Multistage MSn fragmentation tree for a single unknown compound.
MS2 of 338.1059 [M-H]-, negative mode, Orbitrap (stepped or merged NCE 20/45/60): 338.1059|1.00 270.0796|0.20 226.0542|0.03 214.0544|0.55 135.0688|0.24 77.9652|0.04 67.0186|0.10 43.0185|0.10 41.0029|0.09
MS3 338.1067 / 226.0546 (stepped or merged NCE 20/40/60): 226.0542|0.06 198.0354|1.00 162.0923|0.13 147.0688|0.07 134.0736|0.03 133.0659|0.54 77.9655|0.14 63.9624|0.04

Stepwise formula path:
C16H20NO5S-, minus C6H8O2 gives C10H12NO3S-
formula: C16H21NO5S
smiles: COc1cc(C)c(C)cc1S(=O)(=O)NCCC(O)c1ccco1
